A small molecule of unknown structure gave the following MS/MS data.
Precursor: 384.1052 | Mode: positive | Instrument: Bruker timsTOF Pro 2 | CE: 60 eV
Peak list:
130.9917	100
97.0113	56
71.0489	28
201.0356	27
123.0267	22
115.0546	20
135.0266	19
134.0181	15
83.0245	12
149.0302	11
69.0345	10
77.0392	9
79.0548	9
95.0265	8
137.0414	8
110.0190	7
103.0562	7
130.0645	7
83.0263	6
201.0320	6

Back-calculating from [M+H]+, 384.1052 - 1.0073 yields a neutral mass of 383.0979 Da.
Searched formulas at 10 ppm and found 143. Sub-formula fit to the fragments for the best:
C14H15F2N7O2S +0.8 ppm, 100%
C16H21N3O4S2 +1.5 ppm, 98%
C13H17ClF3N5O3 +1.9 ppm, 100%
Result: C16H21N3O4S2 (+1.5 ppm, RDBE 8). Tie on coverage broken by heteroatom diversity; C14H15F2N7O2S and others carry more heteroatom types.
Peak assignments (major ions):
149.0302 C8H7NS+, loss of C8H15N2O4S
135.0266 C8H7S+, loss of C8H15N3O4S
130.9917 C3H3N2O2S+, loss of C13H19NO2S
123.0267 C7H7S+, loss of C9H15N3O4S
97.0113 C5H5S+, loss of C11H17N3O4S
71.0489 C4H7O+, loss of C12H15N3O3S2
69.0345 C4H5O+, loss of C12H17N3O3S2
Candidate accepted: O=S(=O)(c1cnn(C2CCOC2)c1)N1CC(CO)C(c2ccsc2)C1, C16H21N3O4S2.
